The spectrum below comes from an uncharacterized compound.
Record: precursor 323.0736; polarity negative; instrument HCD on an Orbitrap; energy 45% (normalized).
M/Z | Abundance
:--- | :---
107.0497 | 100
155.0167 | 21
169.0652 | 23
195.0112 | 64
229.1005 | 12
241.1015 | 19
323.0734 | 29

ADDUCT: [M-H]-
FORMULA: C19H16O3S
SMILES: Cc1ccc(S(=O)(=O)CC(=O)c2ccc3ccccc3c2)cc1
NAME: 1-(2-Naphthyl)-2-tosylethanone
